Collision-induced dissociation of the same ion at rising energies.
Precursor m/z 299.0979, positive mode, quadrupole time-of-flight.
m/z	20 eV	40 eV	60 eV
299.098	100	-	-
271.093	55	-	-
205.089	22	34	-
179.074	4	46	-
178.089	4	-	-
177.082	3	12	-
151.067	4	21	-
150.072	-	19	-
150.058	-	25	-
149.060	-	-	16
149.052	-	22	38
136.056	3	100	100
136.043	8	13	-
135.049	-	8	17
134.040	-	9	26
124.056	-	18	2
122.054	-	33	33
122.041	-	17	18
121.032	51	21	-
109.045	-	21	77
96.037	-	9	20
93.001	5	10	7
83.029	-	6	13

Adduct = [M+H]+
Fragments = 205.089 C10H10FN4+; 179.074 C8H8FN4+; 121.032 C4H9O2S+; 109.045 C7H6F+; 96.037 C6H5F+
Formula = C12H15FN4O2S
Smiles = CCS(=O)(=O)CCn1nnc(-c2ccc(F)c(C)c2)n1
